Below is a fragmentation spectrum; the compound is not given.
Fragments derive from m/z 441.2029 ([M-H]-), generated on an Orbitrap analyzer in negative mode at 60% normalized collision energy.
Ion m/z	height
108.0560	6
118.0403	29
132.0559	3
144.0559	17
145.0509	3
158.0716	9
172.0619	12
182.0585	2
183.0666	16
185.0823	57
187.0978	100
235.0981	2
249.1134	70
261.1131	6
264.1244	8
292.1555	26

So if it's [M-H]-, the molecule itself is 441.2029 + 1.0073 = 442.2102 Da.
formula_candidates=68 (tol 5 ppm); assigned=C25H26N6O2; error=-3.5 ppm; rdbe=16
Peak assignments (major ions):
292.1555 C17H18N5-, loss of C8H7NO2
249.1134 C15H13N4-, loss of C10H12N2O2
187.0978 C10H11N4-, loss of C15H14N2O2
185.0823 C10H9N4-, loss of C15H16N2O2
183.0666 C10H7N4-, loss of C15H18N2O2
144.0559 C8H6N3-, loss of C17H19N3O2
118.0403 C6H4N3-, loss of C19H21N3O2
Cleaved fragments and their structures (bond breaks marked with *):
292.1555 *N1CCC2(C1)Nc1cccnc1N=C2NCc1ccccc1
187.0978 *C1=Nc2ncccc2NC12CCN(*)C2
185.0823 *C1=Nc2ncccc2NC12CCN(*)C2
183.0666 *C1=Nc2ncccc2NC12CCN(*)C2
Based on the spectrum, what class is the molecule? Benzenoids > Benzene and substituted derivatives
In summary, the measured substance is COc1ccc(NC(=O)N2CCC3(C2)Nc2cccnc2N=C3NCc2ccccc2)cc1, of composition C25H26N6O2.
